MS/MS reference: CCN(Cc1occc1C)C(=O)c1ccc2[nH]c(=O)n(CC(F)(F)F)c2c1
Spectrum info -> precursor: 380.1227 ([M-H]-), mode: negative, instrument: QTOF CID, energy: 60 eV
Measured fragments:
116.0375,10.5 127.0301,100.0[C8H3N2-] 146.0285,54.5 174.0232,12.6[C9H3FN2O-] 186.0671,13.2[C10H8N3O-] 194.0301,46.2[C9H4F2N2O-] 202.0424,36.2 216.0579,18.7
